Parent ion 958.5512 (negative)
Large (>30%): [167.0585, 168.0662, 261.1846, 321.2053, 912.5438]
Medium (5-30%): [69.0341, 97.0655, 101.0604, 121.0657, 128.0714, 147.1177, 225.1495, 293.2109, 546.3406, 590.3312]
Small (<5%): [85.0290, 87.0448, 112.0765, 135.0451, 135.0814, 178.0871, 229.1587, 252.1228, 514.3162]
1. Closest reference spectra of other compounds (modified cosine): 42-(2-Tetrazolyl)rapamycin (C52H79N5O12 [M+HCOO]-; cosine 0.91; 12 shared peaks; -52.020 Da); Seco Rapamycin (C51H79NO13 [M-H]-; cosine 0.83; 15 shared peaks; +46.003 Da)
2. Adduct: [M+HCOO]-
3. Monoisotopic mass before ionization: 913.5551
4. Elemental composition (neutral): C51H79NO13
5. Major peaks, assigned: 912.5438 C51H78NO13-; 101.0604 C5H9O2-; 69.0341 C4H5O-
6. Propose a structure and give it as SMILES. COC1CC2CCC(C)C(O)(O2)C(=O)C(=O)N2CCCCC2C(=O)OC(C(C)CC2CCC(O)C(OC)C2)CC(=O)C(C)C=C(C)C(O)C(OC)C(=O)C(C)CC(C)C=CC=CC=C1C
7. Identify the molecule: Rapamycin
8. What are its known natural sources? Streptomyces hygroscopicus, Streptomyces rapamycinicus, Streptomyces iranensis
9. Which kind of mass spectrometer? Orbitrap ID-X
10. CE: merged NCE 15/20/60
